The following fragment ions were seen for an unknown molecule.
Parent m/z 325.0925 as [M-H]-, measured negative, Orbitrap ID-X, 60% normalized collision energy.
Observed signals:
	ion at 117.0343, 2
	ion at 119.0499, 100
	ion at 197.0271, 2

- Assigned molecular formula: C15H18O8
- Predicted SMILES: O=C(C=Cc1ccccc1O)OC1OC(CO)C(O)C(O)C1O
